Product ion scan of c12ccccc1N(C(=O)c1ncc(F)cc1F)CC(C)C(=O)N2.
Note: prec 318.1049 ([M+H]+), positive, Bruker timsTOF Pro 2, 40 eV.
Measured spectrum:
INTENSE	232.0690 244.0689
MODERATE	114.0156 142.0105
FAINT	92.0500 119.0605 159.0922 224.0618
CCS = 164.2
